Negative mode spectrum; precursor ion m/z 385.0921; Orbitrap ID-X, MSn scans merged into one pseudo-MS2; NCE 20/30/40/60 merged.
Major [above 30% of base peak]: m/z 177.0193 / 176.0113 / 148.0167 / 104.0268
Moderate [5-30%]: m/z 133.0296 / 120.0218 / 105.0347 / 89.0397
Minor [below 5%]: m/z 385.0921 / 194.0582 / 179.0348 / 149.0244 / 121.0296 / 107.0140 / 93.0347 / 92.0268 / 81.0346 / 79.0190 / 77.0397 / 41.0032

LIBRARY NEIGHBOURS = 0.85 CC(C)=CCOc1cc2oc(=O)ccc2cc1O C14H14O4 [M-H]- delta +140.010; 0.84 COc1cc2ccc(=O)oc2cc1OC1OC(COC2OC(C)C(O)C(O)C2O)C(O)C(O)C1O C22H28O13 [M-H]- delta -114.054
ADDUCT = [M-H]-
NEUTRAL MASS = 386.1002
FORMULA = C20H18O8
PRECURSOR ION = C20H17O8-
FRAGMENTS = 177.0193 C9H5O4-, 176.0113 C9H4O4-, 148.0167 C8H4O3-, 133.0296 C8H5O2-, 120.0218 C7H4O2-, 105.0347 C7H5O-, 104.0268 C7H4O-, 89.0397 C7H5-
RDBE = 12
CLASS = Coumarinolignans
GROUPS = phenol, alcohol, methoxy, benzene ring
NAME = Moluccanin
SMILES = COc1cc(C2Oc3cc4oc(=O)ccc4cc3OC2CO)cc(OC)c1O
REPORTED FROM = Aleurites moluccanus
